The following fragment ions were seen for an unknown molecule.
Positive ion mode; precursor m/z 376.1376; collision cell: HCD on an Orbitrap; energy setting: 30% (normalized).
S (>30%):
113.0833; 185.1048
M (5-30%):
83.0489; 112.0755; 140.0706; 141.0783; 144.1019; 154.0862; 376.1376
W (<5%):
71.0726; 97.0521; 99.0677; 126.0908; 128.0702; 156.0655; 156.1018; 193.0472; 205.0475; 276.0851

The [M+H]+ assignment implies a neutral mass of 376.1376 - 1.0073 = 375.1303 Da.
Elemental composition C17H20F3NO5 (+2.6 ppm, RDBE 7), picked from 46 formulas within 5 ppm.
Going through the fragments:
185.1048 C9H15NO3+, loss of C8H6F3O2
141.0783 C7H11NO2+, loss of C10H10F3O3
113.0833 C6H11NO+, loss of C11H10F3O4
112.0755 C6H10NO+, loss of C11H11F3O4
83.0489 C5H7O+, loss of C12H14F3NO4
Q: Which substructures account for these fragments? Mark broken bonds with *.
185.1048 *CC(=O)N1CCOCC12CCOC2
141.0783 *N1CCOCC12CCOC2
83.0489 *CC1(*)CCOC1
Formula C17H20F3NO5 - structure O=C(COc1ccccc1OCC(F)(F)F)N1CCOCC12CCOC2.
Can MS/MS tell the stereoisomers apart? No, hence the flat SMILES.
